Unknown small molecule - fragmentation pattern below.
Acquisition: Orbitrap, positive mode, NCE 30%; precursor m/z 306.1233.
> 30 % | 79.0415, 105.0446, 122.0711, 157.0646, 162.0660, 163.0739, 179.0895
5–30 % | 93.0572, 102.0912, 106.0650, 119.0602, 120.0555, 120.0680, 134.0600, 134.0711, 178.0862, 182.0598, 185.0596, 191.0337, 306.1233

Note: [M+H]+ assumed; M = 306.1233 - 1.0073 = 305.1160 Da.
For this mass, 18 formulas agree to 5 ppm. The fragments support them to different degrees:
C8H13F2N9O2 0.0 ppm, 93%
C18H15N3O2 -1.3 ppm, 93%
C9H17FN7O2P -1.7 ppm, 93%
C11H12FN9O +3.7 ppm, 84%
Rather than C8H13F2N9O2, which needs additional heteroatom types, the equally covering C18H15N3O2 is selected (-1.3 ppm, RDBE 13).
Here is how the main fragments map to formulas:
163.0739 C8H9N3O+, loss of C10H7O
162.0660 C8H8N3O+, loss of C10H8O
122.0711 C6H8N3+, loss of C12H8O2
105.0446 C6H5N2+, loss of C12H11NO2
79.0415 C5H5N+, loss of C13H11N2O2
Fragment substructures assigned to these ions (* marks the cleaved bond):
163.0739 *CC(=O)NN=Cc1cccnc1
162.0660 *CC(=O)NN=Cc1cccnc1
122.0711 *NN=Cc1cccnc1
105.0446 *N=Cc1cccnc1
Identified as 2-(1-Naphthyloxy)-N'-(3-pyridylmethylene)acethydrazide (C18H15N3O2); SMILES: O=C(COc1cccc2ccccc12)NN=Cc1cccnc1
